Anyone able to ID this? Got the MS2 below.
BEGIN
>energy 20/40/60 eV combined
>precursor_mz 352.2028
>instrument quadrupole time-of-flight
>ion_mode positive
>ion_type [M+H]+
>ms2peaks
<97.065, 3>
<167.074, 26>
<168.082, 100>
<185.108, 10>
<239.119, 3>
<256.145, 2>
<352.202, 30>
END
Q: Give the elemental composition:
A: C21H25N3O2
Q: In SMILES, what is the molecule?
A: O=C(CCNC(=O)C1CCCC1)NC(c1ccccc1)c1ccccn1
